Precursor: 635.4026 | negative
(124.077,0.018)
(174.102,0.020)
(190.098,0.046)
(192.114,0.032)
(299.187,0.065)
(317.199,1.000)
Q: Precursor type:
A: [2M-H]-
Q: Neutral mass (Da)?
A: 318.2056
Q: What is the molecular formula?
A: C17H26N4O2
Q: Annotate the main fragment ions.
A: 317.199 C17H25N4O2-, 299.187 C17H23N4O-, 192.114 C10H14N3O-, 190.098 C10H12N3O-
Q: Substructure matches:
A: amide, alcohol
Q: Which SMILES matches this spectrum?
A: CCc1nnc(C2CC(O)C(CNC(=O)C(C)=C3CCC3)C2)[nH]1
Q: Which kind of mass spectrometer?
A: Bruker timsTOF Pro 2
Q: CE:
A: 20/40/60 eV combined
Q: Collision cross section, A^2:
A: 250.1
